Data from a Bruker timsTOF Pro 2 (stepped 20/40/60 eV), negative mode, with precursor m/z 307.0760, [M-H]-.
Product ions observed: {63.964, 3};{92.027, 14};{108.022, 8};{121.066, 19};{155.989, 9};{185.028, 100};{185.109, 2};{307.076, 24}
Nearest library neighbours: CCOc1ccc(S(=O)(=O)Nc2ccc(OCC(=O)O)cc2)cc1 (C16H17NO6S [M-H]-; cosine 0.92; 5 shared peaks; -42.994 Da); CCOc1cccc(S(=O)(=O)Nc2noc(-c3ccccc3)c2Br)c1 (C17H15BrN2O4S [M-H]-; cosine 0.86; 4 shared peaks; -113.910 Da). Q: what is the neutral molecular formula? C14H16N2O4S. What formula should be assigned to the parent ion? C14H15N2O4S-. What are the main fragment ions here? 185.028 C8H9O3S-, 155.989 C6H4O3S-, 121.066 C8H9O-, 92.027 C6H4O-, 63.964 O2S-. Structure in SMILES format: CCOc1ccc(S(=O)(=O)Nc2nocc2C2CC2)cc1.
